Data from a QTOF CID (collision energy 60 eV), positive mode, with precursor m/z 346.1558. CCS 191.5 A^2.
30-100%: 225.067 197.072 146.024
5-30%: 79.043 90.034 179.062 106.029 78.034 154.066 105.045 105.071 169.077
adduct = [M+H]+
neutral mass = 345.1477
precursor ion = C21H20N3O2+
formula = C21H19N3O2
smiles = C(C)(NC(=O)c1ccccc1NC(=O)c1ccncc1)c1ccccc1
